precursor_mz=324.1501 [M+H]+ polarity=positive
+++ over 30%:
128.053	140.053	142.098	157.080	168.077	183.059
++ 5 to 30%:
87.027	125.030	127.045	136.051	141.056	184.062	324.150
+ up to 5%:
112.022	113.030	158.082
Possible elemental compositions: C13H26ClN3O2S (-1.9 ppm), C14H18F5N3 (+2.3 ppm), C14H21N5O2S (+3.8 ppm), C18H23ClFNO (-7.4 ppm); 36 CHNOPSFCl formulas within 10 ppm. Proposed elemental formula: C14H21N5O2S. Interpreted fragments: 183.059 C8H11N2OS+, 168.077 C7H10N3O2+, 157.080 C7H13N2S+, 142.098 C6H12N3O+, 140.053 C7H10NS+, 136.051 C6H6N3O+, 128.053 C6H10NS+, 125.030 C6H7NS+. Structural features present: methoxy, urea, pyrazole, thiazole. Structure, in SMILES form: CCc1cnc(CCNC(=O)Nc2cnn(CCOC)c2)s1. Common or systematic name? 3-[2-(5-ethyl-1,3-thiazol-2-yl)ethyl]-1-[1-(2-methoxyethyl)-1H-pyrazol-4-yl]urea. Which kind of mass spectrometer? Bruker timsTOF Pro 2. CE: stepped 20/40/60 eV.
